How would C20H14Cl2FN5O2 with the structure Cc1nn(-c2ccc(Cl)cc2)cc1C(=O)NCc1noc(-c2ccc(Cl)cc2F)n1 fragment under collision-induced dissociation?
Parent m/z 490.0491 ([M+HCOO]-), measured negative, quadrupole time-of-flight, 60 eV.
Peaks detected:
108.9855	24
128.9916	100
148.9914	29
153.9860	3
176.9860	12
196.9926	69
